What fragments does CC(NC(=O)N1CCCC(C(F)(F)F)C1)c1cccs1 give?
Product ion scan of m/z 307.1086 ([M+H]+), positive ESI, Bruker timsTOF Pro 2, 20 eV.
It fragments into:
(180.064,100) (C7H9F3NO+) / (111.027,51) / (223.106,47) (C9H14F3N2O+) / (197.090,30) (C7H12F3N2O+)
Ion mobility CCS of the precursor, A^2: 161.0
